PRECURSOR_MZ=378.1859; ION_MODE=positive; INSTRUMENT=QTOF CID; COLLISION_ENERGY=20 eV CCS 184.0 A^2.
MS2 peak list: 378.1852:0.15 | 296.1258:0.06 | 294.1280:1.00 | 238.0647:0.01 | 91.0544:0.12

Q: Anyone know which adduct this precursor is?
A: [M+H]+
Q: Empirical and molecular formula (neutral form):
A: C19H27N3O3S
Q: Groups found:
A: alcohol, sulfonamide, benzene ring, imidazole
Q: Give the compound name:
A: N-benzyl-1-(butan-2-yl)-N-(1-cyclopropyl-2-hydroxyethyl)-1H-imidazole-4-sulfonamide
Q: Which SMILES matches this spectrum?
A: CCC(C)n1cnc(S(=O)(=O)N(Cc2ccccc2)C(CO)C2CC2)c1
